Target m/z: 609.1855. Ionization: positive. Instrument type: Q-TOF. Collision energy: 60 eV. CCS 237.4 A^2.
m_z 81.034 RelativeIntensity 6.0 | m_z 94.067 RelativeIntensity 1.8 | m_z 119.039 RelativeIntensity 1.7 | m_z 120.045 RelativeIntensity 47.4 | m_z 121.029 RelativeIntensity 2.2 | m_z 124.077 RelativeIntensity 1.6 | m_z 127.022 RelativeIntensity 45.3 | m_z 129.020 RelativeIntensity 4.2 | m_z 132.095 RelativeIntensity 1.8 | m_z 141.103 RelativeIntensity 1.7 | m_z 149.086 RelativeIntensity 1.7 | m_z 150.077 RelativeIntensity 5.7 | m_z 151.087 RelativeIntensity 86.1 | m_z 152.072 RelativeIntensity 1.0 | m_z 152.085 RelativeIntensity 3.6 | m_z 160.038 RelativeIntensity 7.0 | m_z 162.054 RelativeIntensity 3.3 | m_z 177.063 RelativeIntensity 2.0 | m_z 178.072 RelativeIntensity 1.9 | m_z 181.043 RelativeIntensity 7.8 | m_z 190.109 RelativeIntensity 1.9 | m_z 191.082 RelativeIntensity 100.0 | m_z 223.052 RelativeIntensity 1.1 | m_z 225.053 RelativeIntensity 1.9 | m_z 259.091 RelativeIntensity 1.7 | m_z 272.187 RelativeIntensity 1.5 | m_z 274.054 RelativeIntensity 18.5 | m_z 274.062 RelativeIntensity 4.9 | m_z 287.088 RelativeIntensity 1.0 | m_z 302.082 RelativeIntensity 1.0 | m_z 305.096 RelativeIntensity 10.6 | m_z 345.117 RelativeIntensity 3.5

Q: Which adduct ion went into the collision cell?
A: [2M+H]+
Q: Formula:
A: C15H16N2O3S
Q: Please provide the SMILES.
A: CNC(=O)c1ccc(NC(=O)CSc2ccoc2C)cc1
